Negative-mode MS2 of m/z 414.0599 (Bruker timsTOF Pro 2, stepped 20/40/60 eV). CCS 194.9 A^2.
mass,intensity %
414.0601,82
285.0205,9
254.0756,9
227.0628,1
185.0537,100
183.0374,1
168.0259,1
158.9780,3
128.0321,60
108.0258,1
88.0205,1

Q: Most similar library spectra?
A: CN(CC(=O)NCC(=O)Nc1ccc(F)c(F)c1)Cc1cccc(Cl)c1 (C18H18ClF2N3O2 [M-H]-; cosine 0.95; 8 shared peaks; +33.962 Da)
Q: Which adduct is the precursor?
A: [M-H]-
Q: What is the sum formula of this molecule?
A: C18H17Cl2F2N3O2
Q: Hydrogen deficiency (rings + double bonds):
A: 10
Q: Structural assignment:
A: CN(CC(=O)NCC(=O)Nc1ccc(F)c(F)c1)Cc1ccc(Cl)c(Cl)c1
Q: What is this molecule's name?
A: 2-{[(3,4-dichlorophenyl)methyl](methyl)amino}-N-{[(3,4-difluorophenyl)carbamoyl]methyl}acetamide
